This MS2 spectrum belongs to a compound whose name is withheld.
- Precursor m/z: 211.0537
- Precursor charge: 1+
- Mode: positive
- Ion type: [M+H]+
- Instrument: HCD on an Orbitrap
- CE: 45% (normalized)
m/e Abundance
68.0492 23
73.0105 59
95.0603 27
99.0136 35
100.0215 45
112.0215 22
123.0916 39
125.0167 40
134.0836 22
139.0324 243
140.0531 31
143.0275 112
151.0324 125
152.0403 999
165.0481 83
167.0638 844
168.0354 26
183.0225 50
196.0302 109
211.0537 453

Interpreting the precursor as [M+H]+ gives M = 211.0537 - 1.0073, i.e. 210.0464 Da.
Against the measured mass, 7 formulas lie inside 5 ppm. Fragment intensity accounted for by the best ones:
C9H10N2O2S +0.6 ppm, 100%
C8H12ClFO3 +2.5 ppm, 83%
C6H11FN2O3S -4.8 ppm, 11%
In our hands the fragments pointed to C9H10N2O2S: +0.6 ppm, RDBE 6.
Working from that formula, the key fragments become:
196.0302 C8H8N2O2S+, loss of a methyl radical (CH3)
183.0225 C7H7N2O2S+, loss of ethylene (C2H4)
167.0638 C8H11N2S+, loss of carbon dioxide (CO2)
165.0481 C8H9N2S+, loss of formic acid (or H2O + CO) (CH2O2)
152.0403 C7H8N2S+, loss of C2H3O2
151.0324 C7H7N2S+, loss of C2H4O2
139.0324 C6H7N2S+, loss of C3H4O2
With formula C9H10N2O2S, the structure that explains the spectrum is CCc1nc2sc(C)cn2c1C(=O)O.
